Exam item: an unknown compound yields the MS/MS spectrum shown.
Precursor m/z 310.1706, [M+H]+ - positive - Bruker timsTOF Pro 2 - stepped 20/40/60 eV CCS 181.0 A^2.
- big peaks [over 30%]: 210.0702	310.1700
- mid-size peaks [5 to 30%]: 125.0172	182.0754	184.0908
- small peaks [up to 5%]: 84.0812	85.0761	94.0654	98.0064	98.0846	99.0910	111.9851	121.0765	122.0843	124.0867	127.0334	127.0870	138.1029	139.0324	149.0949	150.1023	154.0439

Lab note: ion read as [M+H]+, so M = 310.1706 - 1.0073 = 309.1633 Da.
Filtering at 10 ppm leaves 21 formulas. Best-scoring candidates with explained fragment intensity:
C14H23N5OS +3.2 ppm, 100%
C12H25FN3O3P +5.1 ppm, 93%
C11H21F2N5O3 +6.7 ppm, 94%
Fragment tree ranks C14H23N5OS first (+3.2 ppm, RDBE 6).
Subformula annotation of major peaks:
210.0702 C9H12N3OS+, loss of C5H12N2
184.0908 C8H14N3S+, loss of C6H10N2O
182.0754 C8H12N3S+, loss of C6H12N2O
127.0870 C6H11N2O+, loss of C8H13N3S
125.0172 C5H5N2S+, loss of C9H19N3O
84.0812 C5H10N+, loss of C9H14N4OS; tetrahydropyridinium (piperidine type)
Fragment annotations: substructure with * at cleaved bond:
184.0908 *c1cnc(N2CCN(C)CC2)s1
182.0754 *c1cnc(N2CCN(C)CC2)s1
127.0870 *C(=O)NC1CCCNC1
84.0812 *C1CCCNC1
Identified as CN1CCN(c2ncc(C(=O)NC3CCCNC3)s2)CC1 (molecular formula C14H23N5OS).
